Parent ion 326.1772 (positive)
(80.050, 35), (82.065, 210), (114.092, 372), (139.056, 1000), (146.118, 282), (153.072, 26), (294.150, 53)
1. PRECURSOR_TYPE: [M+H]+
2. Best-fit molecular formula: C17H24FNO4
3. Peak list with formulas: 294.150 C16H21FNO3+; 146.118 C7H16NO2+; 139.056 C8H8FO+; 114.092 C6H12NO+; 82.065 C5H8N+; 80.050 C5H6N+
4. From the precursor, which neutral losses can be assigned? CH4O (methanol) to 294.150
5. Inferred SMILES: COCC1CC(OC)CN1C(=O)CCc1ccc(OC)c(F)c1
6. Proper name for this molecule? 3-(3-fluoro-4-methoxyphenyl)-1-[(2S,4R)-4-methoxy-2-(methoxymethyl)pyrrolidin-1-yl]propan-1-one
7. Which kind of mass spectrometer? Bruker timsTOF Pro 2
8. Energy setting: 40 eV
9. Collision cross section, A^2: 170.1
